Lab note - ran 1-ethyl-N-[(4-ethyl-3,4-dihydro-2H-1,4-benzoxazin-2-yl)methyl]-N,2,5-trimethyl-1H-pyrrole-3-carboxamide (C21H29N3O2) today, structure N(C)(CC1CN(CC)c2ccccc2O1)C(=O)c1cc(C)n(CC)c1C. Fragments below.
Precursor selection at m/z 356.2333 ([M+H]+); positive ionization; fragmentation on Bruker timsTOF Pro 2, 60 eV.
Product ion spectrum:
150.092 999 C9H12NO+
122.061 482 C7H8NO+
120.045 23 C7H6NO+
107.073 42 C7H9N+
94.065 85 C6H8N+
81.070 40
79.055 43 C6H7+
67.055 27 C5H7+
